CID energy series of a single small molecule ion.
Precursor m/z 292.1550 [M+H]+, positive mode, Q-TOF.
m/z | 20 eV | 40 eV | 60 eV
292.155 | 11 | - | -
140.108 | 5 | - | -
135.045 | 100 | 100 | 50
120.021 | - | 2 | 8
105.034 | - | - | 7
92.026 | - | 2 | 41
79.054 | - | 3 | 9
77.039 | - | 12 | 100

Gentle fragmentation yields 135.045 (C8H7O2+) as the main ion, while stronger fragmentation makes 77.039 (C6H5+) the main ion.
1. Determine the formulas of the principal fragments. 135.045 C8H7O2+; 92.026 C6H4O+; 77.039 C6H5+
2. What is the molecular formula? C16H21NO4
3. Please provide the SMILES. COc1ccccc1C(=O)N1CCCCC1CCC(=O)O
4. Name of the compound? 3-[1-(2-methoxybenzoyl)piperidin-2-yl]propanoic acid
